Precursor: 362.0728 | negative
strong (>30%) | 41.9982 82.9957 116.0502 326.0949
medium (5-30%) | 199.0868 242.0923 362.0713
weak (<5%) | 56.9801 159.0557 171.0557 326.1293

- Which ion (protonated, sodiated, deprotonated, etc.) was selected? [M+Cl]-
- Neutral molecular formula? C17H17N3O2S
- Annotated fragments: 326.0949 C17H16N3O2S-; 242.0923 C13H12N3O2-; 199.0868 C12H11N2O-; 171.0557 C10H7N2O-; 116.0502 C8H6N-; 82.9957 C4H3S-; 41.9982 CNO-
- Number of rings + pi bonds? 11
- 2D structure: O=C(NCCCNC(=O)c1cccs1)c1cc2ccccc2[nH]1
- MS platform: Orbitrap ID-X, MSn scans merged into one pseudo-MS2
- CE: merged NCE 15/20/40/60
